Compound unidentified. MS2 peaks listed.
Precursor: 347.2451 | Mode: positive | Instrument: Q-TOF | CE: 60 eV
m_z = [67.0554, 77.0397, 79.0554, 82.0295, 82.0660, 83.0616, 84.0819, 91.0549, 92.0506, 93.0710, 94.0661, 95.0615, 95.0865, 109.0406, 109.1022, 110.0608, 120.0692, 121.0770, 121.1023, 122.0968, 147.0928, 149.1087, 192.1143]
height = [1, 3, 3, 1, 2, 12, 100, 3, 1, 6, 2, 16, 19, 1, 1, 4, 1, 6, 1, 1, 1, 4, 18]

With [M+H]+ as the ion type, we get M = 347.2451 - 1.0073 = 346.2378.
Of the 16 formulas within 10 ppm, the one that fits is C19H30N4O2 (+2.7 ppm, RDBE 7).
Annotated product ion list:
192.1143 C10H14N3O+, loss of C9H17NO
121.0770 C7H9N2+, loss of C12H22N2O2
95.0865 C7H11+, loss of C12H20N4O2
95.0615 C5H7N2+, loss of C14H24N2O2
93.0710 C7H9+, loss of C12H22N4O2
84.0819 C5H10N+, loss of C14H21N3O2; tetrahydropyridinium (piperidine type)
83.0616 C4H7N2+, loss of C15H24N2O2
Portions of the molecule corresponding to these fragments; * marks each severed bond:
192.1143 *C(=O)N1CCCC(n2cc(C)cn2)C1
95.0615 *C(*)n1cc(C)cn1
84.0819 *C1CCCN(*)C1
83.0616 *n1cc(C)cn1
The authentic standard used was 3-(4-methyl-1H-pyrazol-1-yl)-N-{8-oxaspiro[4.5]decan-1-yl}piperidine-1-carboxamide, C19H30N4O2, SMILES C1CCC2(CCOCC2)C1NC(=O)N1CCCC(n2cc(C)cn2)C1.
